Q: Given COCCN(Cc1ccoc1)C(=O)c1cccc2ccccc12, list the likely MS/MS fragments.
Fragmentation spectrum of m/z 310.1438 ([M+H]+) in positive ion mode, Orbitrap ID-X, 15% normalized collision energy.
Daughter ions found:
mz,intensity
76.076,5
81.033,26
102.055,14
141.070,8
155.049,100
235.076,62
278.118,9
310.144,16
